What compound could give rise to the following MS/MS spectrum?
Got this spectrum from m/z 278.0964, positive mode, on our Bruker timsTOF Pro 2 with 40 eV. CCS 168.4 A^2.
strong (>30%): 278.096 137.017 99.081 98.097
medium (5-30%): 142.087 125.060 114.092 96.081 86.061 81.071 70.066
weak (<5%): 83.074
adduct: [M+H]+
formula: C13H15N3O2S
smiles: CC1C(O)CCCN1C(=O)c1nc2cnccc2s1
